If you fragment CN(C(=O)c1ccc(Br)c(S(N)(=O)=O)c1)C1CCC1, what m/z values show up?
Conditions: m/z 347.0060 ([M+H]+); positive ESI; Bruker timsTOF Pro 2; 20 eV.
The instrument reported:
Peak,M/Z,Relative intensity [%]
1,211.9677,3
2,211.9741,3
3,213.9694,5
4,261.9177,54
5,275.9326,10
6,292.9595,38
7,306.9582,5
8,347.0062,100
